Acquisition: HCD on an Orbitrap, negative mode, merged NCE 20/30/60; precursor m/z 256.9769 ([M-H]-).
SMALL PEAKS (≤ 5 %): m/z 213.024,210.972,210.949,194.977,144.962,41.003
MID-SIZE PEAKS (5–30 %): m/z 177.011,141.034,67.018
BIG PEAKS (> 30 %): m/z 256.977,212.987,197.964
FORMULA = C11H8Cl2O3
SMILES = O=C(O)C1CC1C(=O)c1ccc(Cl)c(Cl)c1
